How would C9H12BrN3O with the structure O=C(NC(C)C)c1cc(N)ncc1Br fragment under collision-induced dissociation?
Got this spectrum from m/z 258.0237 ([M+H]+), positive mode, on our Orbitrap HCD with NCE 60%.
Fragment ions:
**over 30%** 67.0417 [C4H5N+],94.0526 [C5H6N2+],172.9713 [C5H6BrN2+],173.9552
**5 to 30%** 76.0183 [C5H2N+],155.9445 [C5H3BrN+],215.9771 [C6H7BrN3O+]
**up to 5%** 93.0448 [C5H5N2+]
